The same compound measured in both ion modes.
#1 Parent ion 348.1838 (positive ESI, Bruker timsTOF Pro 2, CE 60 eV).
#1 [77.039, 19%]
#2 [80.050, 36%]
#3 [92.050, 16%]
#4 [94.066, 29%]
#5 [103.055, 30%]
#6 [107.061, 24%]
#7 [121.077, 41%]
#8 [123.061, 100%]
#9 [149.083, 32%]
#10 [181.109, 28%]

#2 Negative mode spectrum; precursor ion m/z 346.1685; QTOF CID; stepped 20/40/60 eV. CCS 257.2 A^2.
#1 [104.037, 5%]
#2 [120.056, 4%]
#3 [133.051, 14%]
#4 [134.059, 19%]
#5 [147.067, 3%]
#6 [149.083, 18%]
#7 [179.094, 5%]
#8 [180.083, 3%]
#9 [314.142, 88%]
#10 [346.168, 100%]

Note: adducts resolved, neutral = 347.1765 from 348.1838 as [M+H]+, 347.1758 from 346.1685 as [M-H]-.
{"formula": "C17H22FN5O2", "fragments": "from the [M+H]+ precursor, 123.061 C8H8F+", "smiles": "COC1CN(CC(=O)NCc2ccc(C)c(F)c2)CC1c1c[nH]nn1", "name": "N-[(3-fluoro-4-methylphenyl)methyl]-2-[(3S,4S)-3-methoxy-4-(1H-1,2,3-triazol-4-yl)pyrrolidin-1-yl]acetamide"}
